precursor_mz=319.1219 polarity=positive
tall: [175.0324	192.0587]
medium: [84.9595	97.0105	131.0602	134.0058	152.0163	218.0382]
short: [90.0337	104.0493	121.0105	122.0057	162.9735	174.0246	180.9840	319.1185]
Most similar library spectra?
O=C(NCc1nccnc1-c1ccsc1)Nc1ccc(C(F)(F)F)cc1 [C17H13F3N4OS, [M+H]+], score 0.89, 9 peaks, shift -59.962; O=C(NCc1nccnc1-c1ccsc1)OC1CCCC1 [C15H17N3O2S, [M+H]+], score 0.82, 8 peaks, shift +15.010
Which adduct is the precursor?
[M+H]+
Possible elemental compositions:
C14H20ClFN2O3 (-0.1 ppm), C12H22ClF3N2S (+0.6 ppm), C15H18N4O2S (-1.3 ppm), C10H18F4N4OS (+2.8 ppm); 28 CHNOPSFCl formulas within 5 ppm
Formula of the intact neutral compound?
C15H18N4O2S
Propose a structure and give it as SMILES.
O=C(NCc1nccnc1-c1cccs1)NC1CCOCC1
Instrument:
Orbitrap ID-X, MSn scans merged into one pseudo-MS2
CE:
NCE 15/20/40/60 merged
